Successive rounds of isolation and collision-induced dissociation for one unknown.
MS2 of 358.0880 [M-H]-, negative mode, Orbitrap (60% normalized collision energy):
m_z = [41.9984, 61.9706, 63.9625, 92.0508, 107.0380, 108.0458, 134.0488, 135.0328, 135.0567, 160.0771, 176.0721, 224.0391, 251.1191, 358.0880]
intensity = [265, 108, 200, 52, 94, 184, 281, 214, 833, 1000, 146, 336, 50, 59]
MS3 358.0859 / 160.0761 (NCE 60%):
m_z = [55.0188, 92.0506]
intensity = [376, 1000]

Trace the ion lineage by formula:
C17H16N3O4S-, minus C7H6N2O3S gives C10H10NO-
Formula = C17H17N3O4S
Smiles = O=C1CCCN1c1ccc(S(=O)(=O)Nc2cnc3c(c2)CCO3)cc1
